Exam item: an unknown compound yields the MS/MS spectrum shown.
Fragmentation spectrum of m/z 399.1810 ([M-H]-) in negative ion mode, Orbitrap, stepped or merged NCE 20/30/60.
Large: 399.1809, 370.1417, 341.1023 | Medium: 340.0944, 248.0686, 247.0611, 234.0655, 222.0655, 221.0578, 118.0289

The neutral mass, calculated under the [M-H]- assumption, is 399.1810 + 1.0073 = 400.1883 Da.
For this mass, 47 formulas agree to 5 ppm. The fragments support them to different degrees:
C19H25ClN8 -2.0 ppm, 91%
C16H34ClN2O5P -2.8 ppm, 88%
C14H22F2N10O2 -3.1 ppm, 96%
C16H25F5N4O2 -3.7 ppm, 87%
C24H24N4O2 -4.1 ppm, 100%
Record: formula C24H24N4O2; mass accuracy -4.1 ppm; RDBE 15; chosen by fragment support.
Main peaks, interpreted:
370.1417 C22H18N4O2-, loss of C2H5
341.1023 C20H13N4O2-, loss of C4H10
248.0686 C14H8N4O-, loss of C10H15O
234.0655 C14H8N3O-, loss of C10H15NO
118.0289 C7H4NO-, loss of C17H19N3O
Cleavage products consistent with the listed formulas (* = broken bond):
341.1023 *Oc1ccc(Nc2nc3ccccc3nc2Nc2ccc(O*)cc2)cc1
Solution: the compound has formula C24H24N4O2 and SMILES CCOc1ccc(Nc2nc3ccccc3nc2Nc2ccc(OCC)cc2)cc1.
Closely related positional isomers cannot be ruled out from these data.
